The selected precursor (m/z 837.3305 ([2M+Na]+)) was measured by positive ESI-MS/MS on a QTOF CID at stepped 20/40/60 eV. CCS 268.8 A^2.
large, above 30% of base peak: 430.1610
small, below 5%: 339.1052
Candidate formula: C20H21N7O3
Which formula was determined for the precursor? C40H42N14NaO6+
